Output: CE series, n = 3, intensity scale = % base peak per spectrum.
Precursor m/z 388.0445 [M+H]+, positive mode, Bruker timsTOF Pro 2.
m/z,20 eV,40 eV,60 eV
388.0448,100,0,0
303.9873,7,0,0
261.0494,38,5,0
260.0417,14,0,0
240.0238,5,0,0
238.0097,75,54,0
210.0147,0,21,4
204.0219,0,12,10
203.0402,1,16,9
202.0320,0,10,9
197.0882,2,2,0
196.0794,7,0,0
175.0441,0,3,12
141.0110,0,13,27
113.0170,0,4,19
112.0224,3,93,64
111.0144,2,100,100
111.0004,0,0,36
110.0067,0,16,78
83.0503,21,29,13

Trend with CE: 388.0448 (C16H19ClNO4S2+) dominant early, 111.0144 (C5H5NS+) dominant late.
Question: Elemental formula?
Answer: C16H18ClNO4S2
Question: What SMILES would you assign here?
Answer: O=S(=O)(Cc1csc(COc2ccc(Cl)cc2)n1)C1CCOCC1
